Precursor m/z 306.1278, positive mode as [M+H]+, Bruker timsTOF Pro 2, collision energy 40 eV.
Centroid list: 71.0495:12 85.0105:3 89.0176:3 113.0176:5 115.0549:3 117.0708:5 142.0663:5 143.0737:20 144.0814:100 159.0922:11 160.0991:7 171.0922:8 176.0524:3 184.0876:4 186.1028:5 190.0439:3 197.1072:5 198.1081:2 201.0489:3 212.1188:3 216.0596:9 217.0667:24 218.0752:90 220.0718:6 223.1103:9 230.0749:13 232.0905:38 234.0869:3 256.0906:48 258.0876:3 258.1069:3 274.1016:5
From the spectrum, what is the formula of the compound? C15H19N3O2S
Structural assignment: c12cc(-c3nc(SCC(O)COC)n[nH]3)ccc1CCC2
